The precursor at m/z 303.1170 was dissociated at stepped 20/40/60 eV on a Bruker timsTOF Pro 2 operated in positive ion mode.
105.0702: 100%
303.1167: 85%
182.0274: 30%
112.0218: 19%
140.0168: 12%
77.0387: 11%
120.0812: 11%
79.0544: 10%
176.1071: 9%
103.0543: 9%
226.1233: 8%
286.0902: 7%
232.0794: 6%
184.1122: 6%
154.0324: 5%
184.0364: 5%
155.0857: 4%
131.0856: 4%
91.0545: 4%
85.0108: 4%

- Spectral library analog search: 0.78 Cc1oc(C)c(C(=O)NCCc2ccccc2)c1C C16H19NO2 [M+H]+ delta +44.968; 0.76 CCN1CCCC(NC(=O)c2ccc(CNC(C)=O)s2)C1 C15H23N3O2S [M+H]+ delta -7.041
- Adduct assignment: [M+H-H2O]+
- What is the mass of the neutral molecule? 320.1195
- Deduce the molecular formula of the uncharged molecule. C16H20N2O3S
- Assigned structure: Cc1sc(=O)n(CCC(=O)NCc2cccc(CO)c2)c1C
